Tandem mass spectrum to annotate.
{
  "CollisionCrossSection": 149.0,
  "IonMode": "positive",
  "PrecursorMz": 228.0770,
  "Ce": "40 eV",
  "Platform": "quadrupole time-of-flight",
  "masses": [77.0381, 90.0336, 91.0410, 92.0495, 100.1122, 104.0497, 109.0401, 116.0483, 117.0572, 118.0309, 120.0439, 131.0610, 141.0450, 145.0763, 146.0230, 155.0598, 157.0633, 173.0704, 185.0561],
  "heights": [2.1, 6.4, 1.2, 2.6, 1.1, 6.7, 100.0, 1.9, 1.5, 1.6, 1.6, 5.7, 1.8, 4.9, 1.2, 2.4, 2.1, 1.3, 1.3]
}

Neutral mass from [M+H-CH3OH]+: 228.0770 + 31.0189 = 259.0959 Da.
Considering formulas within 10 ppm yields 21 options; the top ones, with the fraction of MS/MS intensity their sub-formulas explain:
C13H13N3O3 +1.0 ppm, 96%
C7H19Cl2N5O -2.8 ppm, 68%
C10H14FN3O4 -3.5 ppm, 91%
C8H14ClN7O +4.3 ppm, 82%
C7H14N7O2P +4.9 ppm, 94%
Result: C13H13N3O3 (+1.0 ppm, RDBE 9). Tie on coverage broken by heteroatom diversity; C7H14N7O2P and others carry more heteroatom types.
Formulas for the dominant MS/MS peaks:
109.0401 C5H5N2O+, loss of C7H5NO
104.0497 C7H6N+, loss of C5H4N2O2
90.0336 C6H4N+, loss of C6H6N2O2
In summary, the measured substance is COC(=O)c1cccc(NC(=O)c2cc(C)n[nH]2)c1, of composition C13H13N3O3.
Some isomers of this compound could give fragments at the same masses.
